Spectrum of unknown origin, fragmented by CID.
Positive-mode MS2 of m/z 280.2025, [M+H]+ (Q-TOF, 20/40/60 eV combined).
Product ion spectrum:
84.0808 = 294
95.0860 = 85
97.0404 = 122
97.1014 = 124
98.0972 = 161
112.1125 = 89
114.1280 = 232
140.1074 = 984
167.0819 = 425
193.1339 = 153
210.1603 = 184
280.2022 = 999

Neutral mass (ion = [M+H]+): 280.2025 - 1.0073 = 279.1952 Da.
Mass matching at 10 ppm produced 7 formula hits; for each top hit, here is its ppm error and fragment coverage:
C8H25N9S -0.5 ppm, 29%
C15H25N3O2 +2.0 ppm, 90%
C10H26ClN7 +5.0 ppm, 31%
C8H22FN9O +7.5 ppm, 75%
Selected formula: C15H25N3O2 (error +2.0 ppm, RDBE 5).
How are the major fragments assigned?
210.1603 C11H20N3O+, loss of C4H6O
167.0819 C8H11N2O2+, loss of C7H15N
140.1074 C8H14NO+, loss of C7H12N2O
114.1280 C7H16N+, loss of C8H10N2O2
112.1125 C7H14N+, loss of C8H12N2O2
98.0972 C6H12N+, loss of C9H14N2O2
97.1014 C7H13+, loss of C8H13N3O2
97.0404 C4H5N2O+, loss of C11H21NO
84.0808 C5H10N+, loss of C10H16N2O2
These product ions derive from CCCc1ncc(CNC(=O)N2CCCC(C)CC2)o1, molecular formula C15H25N3O2.
